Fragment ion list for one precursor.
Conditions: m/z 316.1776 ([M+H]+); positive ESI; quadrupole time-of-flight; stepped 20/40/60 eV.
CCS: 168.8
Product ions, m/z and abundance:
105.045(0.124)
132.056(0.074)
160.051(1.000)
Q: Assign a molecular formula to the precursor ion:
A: C16H22N5O2+
Q: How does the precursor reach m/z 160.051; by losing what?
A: C8H16N2O
Q: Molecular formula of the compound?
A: C16H21N5O2
Q: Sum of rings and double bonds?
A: 9
Q: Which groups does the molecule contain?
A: amide; piperazine; pyrazole; pyrimidine
Q: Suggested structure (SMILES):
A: Cc1nn2cccnc2c1C(=O)N1CCN(C(=O)C(C)C)CC1
